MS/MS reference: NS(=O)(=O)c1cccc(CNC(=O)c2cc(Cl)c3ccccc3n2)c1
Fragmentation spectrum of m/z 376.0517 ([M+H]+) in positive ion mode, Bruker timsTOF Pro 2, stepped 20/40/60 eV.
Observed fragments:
abundant (over 30%): [162.011 [C9H5ClN+] / 170.027 [C7H8NO2S+] / 376.052 [C17H15ClN3O3S+]]
less abundant (5 to 30%): [77.039 [C6H5+] / 79.054 [C6H7+] / 106.065 [C7H8N+] / 127.042 / 217.083 / 235.086 / 252.057 / 295.062 [C17H12ClN2O+]]
low abundance (up to 5%): [126.035 [C9H4N+] / 190.005 [C10H5ClNO+] / 190.066 / 216.081 / 242.083]
CCS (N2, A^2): 186.3
